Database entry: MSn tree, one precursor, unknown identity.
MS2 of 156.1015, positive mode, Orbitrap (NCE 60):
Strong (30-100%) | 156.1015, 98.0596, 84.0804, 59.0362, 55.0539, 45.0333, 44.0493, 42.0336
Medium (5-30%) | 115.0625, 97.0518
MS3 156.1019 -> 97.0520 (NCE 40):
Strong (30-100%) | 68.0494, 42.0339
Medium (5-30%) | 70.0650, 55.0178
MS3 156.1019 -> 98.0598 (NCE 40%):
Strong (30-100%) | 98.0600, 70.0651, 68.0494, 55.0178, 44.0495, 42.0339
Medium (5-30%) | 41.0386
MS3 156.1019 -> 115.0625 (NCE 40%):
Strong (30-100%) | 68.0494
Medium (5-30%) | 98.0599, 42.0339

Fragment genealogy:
C8H14NO2+ -(C3H7O)-> C5H7NO+
C8H14NO2+ -(C3H6O)-> C5H8NO+
C8H14NO2+ -(C3H5)-> C5H9NO2+
1. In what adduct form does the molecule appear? [M+H]+
2. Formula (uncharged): C8H13NO2
3. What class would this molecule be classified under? Oxazinanes / Morpholines
4. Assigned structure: CN1C2CC(O)CC1C1OC12
5. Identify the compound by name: Scopine
